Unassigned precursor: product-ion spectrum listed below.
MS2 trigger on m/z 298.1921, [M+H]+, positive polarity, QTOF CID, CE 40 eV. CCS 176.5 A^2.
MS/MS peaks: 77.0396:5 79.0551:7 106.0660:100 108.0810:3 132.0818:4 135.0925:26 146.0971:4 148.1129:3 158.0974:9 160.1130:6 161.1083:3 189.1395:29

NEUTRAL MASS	297.1841
FRAGMENTS	189.1395 C12H17N2+; 135.0925 C8H11N2+; 106.0660 C7H8N+
FORMULA	C18H23N3O
SMILES	c1ccc(C)c(OC2CCN(Cc3ccc(C)cn3)CC2)n1
